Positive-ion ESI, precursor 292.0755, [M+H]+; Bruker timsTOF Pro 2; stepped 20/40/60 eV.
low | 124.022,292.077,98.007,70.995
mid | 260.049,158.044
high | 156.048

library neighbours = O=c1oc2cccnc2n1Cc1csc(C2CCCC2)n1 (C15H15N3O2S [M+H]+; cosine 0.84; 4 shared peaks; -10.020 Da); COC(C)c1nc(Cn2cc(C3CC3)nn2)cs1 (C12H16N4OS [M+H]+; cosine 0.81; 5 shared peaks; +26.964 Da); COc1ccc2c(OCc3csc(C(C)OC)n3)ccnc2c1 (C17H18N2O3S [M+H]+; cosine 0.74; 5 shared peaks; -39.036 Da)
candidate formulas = C13H13N3O3S (+1.6 ppm), C13H11ClFN5 (-1.6 ppm), C8H20Cl2N3O2P (+4.1 ppm); 51 CHNOPSFCl formulas within 10 ppm
formula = C13H13N3O3S
precursor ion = C13H14N3O3S+
fragments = 260.049 C12H10N3O2S+; 156.048 C7H10NOS+; 124.022 C6H6NS+
smiles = COC(C)c1nc(Cn2c(=O)oc3cccnc32)cs1
name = 3-{[2-(1-methoxyethyl)-1,3-thiazol-4-yl]methyl}-2H,3H-[1,3]oxazolo[4,5-b]pyridin-2-one
